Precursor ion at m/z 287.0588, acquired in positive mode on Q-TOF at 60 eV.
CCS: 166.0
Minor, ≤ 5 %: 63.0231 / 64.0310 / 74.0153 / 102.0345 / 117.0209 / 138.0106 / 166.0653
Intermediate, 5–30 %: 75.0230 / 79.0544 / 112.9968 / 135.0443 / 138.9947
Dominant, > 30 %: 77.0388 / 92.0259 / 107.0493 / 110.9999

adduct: [M+H]+
formula: C15H11ClN2O2
smiles: COc1cccc(-c2nnc(-c3cccc(Cl)c3)o2)c1
